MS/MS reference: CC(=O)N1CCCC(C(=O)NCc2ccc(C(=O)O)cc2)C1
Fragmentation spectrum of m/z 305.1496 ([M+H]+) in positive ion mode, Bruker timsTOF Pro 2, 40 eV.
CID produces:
LARGE (30-100%): 84.082 [C5H10N+] 112.077 [C6H10NO+]. MEDIUM (5-30%): 105.058 [C7H7N+] 107.051 [C7H7O+] 126.092 [C7H12NO+] 135.045 [C8H7O2+]. SMALL (0-5%): 133.054 [C8H7NO+] 287.142 [C16H19N2O3+].
CCS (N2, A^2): 159.3
